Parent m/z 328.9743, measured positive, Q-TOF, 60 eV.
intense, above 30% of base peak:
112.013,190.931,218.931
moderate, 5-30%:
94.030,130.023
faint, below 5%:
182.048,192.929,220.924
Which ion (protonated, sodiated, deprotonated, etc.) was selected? [M+H]+. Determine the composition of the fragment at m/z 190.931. C6H2BrF2+. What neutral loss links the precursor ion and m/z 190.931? C6H6N2O2. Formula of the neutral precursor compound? C12H7BrF2N2O2. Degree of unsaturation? 9. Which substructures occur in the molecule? amide; benzene ring; pyridine; aryl fluoride; aryl bromide. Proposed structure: O=C(Nc1ncccc1O)c1cc(F)c(F)cc1Br.
